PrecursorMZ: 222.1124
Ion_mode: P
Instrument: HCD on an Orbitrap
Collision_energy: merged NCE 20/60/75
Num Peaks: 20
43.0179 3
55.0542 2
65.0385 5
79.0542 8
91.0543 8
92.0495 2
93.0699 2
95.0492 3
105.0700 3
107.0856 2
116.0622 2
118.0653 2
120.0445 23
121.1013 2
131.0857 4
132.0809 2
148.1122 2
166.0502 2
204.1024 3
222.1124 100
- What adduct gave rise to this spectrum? [M+H]+
- If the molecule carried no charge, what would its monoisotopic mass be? 221.1052
- Identify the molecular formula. C12H15NO3
- Which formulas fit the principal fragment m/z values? 204.1024 C12H14NO2+, 120.0445 C7H6NO+
- Give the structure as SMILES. CC1(C)CCc2[nH]c(=O)c(C(=O)O)cc2C1
